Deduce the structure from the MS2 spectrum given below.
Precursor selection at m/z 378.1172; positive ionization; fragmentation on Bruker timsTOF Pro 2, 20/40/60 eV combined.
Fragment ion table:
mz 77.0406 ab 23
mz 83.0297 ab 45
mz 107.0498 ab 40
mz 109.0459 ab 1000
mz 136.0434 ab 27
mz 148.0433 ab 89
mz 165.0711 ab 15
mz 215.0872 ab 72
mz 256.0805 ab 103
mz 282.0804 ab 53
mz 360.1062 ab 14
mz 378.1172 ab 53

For [M+H]+ the neutral molecule weighs 378.1172 - 1.0073 = 377.1099.
Accurate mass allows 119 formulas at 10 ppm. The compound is C19H20FNO4S (+0.6 ppm, 10 rings plus double bonds).
Can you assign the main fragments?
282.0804 C13H16NO4S+, loss of C6H5F
256.0805 C12H15FNO2S+, loss of C7H6O2
148.0433 C5H10NO2S+, loss of C14H11FO2
109.0459 C7H6F+, loss of C12H15NO4S; fluorobenzyl
Product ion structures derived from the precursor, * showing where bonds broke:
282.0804 *CN(C(=O)COc1ccccc1)C1CCS(=O)(=O)C1
148.0433 *CN(*)C1CCS(=O)(=O)C1
109.0459 *Cc1ccccc1F
The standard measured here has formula C19H20FNO4S and structure O=C(COc1ccccc1)N(Cc1ccccc1F)C1CCS(=O)(=O)C1.
